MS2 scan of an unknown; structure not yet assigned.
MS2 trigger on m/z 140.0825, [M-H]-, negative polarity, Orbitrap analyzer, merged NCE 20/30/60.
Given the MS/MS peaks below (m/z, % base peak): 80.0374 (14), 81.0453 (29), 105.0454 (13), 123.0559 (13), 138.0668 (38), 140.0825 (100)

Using [M-H]-, the arithmetic 140.0825 + 1.0073 gives 141.0898 Da for M.
Tolerance 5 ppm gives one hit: C6H11N3O, mass error -3.1 ppm, RDBE 3.
Explained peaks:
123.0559 C6H7N2O-, loss of ammonia (H3N)
105.0454 C6H5N2-, loss of H5NO
81.0453 C4H5N2-, loss of C2H5NO
80.0374 C4H4N2-, loss of C2H6NO
Which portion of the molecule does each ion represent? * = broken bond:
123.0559 *C(CO)Cc1cnc[nH]1
105.0454 *CC(*)Cc1cnc[nH]1
81.0453 *Cc1cnc[nH]1
80.0374 *Cc1cnc[nH]1
Best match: L-histidinol (C6H11N3O), SMILES NC(CO)Cc1cnc[nH]1
